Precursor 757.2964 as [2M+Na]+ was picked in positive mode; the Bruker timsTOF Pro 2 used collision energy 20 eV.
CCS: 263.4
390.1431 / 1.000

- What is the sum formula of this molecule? C20H21N3O4
- Which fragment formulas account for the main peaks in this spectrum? 390.1431 C20H21N3NaO4+
